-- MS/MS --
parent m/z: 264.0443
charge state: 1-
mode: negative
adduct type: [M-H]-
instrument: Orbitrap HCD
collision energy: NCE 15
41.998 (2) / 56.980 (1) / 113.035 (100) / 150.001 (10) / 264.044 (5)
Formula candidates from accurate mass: C9H13FNO5P (+0.1 ppm), C7H15F3NO2PS (+1.0 ppm), C11H11N3O3S (-2.0 ppm), C19H7NO (-4.5 ppm); 20 CHNOPSFCl formulas within 5 ppm. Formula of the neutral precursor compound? C11H11N3O3S. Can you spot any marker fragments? 41.998 = cyanate. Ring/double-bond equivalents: 8. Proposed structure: c1ccc(-c2ncc(C(=O)NCC(=O)NC)s2)o1.
